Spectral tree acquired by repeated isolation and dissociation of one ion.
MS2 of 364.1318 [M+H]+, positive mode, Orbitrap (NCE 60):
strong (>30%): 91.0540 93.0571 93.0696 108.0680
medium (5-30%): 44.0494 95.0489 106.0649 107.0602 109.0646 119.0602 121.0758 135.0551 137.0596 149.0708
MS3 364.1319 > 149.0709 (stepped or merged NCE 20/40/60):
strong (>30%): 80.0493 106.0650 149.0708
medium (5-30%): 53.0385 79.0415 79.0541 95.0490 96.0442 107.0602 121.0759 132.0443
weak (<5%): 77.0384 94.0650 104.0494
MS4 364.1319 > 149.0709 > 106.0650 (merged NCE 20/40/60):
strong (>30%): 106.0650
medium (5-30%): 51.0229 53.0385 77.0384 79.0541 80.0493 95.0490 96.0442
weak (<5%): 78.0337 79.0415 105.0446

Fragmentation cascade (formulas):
C17H22N3O4S+ -(C9H13NO3S)-> C8H9N2O+ -(CHNO)-> C7H8N+
Formula: C17H21N3O4S
Smiles: c1cnccc1CNC(=O)CN(C)S(=O)(=O)c1cc(C)ccc1OC
